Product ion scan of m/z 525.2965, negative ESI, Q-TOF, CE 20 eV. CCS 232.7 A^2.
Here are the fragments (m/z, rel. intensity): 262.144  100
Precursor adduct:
[2M-H]-
Write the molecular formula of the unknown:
C15H21NO3
What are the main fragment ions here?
262.144 C15H20NO3-
